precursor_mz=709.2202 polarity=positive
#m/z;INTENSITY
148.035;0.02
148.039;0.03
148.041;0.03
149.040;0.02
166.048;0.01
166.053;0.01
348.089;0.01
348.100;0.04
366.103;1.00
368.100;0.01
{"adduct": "[2M+Na]+", "neutral_mass": "343.1144", "formula": "C15H16F3N3O3", "smiles": "CC(=O)Nc1ccc(C(F)(F)F)cc1NC(=O)CN1CCCC1=O", "instrument": "Bruker timsTOF Pro 2", "collision_energy": "60 eV", "ccs": "241.1"}
